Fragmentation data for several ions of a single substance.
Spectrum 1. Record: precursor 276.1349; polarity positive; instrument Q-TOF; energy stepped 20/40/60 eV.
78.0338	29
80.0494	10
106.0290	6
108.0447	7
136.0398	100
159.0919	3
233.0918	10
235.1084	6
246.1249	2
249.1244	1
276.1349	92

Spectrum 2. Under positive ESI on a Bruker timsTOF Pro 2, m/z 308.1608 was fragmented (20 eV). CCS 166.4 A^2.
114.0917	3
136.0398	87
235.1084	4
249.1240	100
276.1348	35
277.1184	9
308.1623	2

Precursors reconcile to 307.1538 from 276.1349 as [M+H-CH3OH]+, 307.1535 from 308.1608 as [M+H]+.
What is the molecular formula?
C15H21N3O4
Peak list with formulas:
from the [M+H-CH3OH]+ precursor, 233.0918 C12H13N2O3+; 136.0398 C7H6NO2+; 108.0447 C6H6NO+; 80.0494 C5H6N+; 78.0338 C5H4N+
Tentative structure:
C(=O)(c1cccnc1OC)N1CCCC1(COC)C(=O)NC
